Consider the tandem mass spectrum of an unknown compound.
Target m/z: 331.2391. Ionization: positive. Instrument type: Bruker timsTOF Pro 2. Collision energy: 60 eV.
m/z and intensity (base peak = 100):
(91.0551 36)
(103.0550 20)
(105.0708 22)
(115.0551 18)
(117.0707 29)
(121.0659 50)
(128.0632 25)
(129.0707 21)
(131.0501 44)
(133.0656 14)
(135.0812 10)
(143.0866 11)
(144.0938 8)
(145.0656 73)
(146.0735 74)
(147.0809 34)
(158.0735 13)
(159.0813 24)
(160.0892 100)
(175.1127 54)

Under [M+H]+, neutral M equals 331.2391 - 1.0073 = 330.2318 Da.
Within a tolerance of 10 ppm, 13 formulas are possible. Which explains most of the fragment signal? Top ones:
C20H30N2O2 +3.3 ppm, 100%
C15H31ClN6 +5.9 ppm, 67%
C13H27FN8O +8.0 ppm, 50%
Fragments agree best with C20H30N2O2, which has 7 rings plus double bonds and a +3.3 ppm error.
Subformula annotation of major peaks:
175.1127 C12H15O+, loss of C8H16N2O
160.0892 C11H12O+, loss of C9H19N2O
146.0735 C10H10O+, loss of C10H21N2O
145.0656 C10H9O+, loss of C10H22N2O
131.0501 C9H7O+, loss of C11H24N2O
121.0659 C8H9O+, loss of C12H22N2O
91.0551 C7H7+, loss of C13H24N2O2; benzyl/tropylium
Annotation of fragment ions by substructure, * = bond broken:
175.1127 *CC1CCCc2cc(OC)ccc21
160.0892 *C1CCCc2cc(OC)ccc21
146.0735 *Oc1ccc2c(c1)CCCC2*
145.0656 *Oc1ccc2c(c1)CCCC2*
Structure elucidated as COc1ccc2c(c1)CCCC2CNC1CCC(NC(C)=O)CC1; its formula is C20H30N2O2.
No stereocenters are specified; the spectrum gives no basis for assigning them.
